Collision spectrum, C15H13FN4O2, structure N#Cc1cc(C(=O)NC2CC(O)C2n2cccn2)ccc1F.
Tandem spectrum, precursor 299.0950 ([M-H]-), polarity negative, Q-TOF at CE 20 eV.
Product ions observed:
120.026:13 163.031:65 174.024:49 189.047:58 213.047:7 254.074:5 281.085:100 299.095:40
Collision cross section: 166.5
